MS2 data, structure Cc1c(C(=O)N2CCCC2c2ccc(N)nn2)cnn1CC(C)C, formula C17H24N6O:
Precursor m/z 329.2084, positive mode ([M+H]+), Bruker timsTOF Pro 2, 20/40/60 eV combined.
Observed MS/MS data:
# strong
329.2086 [C17H25N6O+] / 165.1029 [C9H13N2O+] / 109.0400 [C5H5N2O+]
# medium
191.0933 [C9H11N4O+] / 148.0874 [C8H10N3+]
# weak
133.0637 / 82.0288 [C4H4NO+]
Ion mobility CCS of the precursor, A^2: 184.6
